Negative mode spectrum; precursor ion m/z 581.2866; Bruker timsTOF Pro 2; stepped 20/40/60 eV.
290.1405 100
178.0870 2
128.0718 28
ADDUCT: [2M-H]-
NEUTRAL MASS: 291.1471
FORMULA: C16H21NO4
SMILES: Cc1ccccc1C(CC(=O)O)NC(=O)C1CCOCC1
NAME: 3-(2-methylphenyl)-3-[(oxan-4-yl)formamido]propanoic acid
